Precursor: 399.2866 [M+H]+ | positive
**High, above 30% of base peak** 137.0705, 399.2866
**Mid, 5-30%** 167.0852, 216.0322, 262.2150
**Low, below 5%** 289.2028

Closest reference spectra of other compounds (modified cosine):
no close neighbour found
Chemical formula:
C22H34N6O
Neutral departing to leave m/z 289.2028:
C6H10N2
Notes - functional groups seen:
amide; piperidine; pyrazole; pyrimidine
2D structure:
c1c(C)nc(N2CCCCC2)nc1CN(CC(C)C)C(=O)c1cn(C)nc1CC
MS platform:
Orbitrap ID-X
Which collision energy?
NCE 20
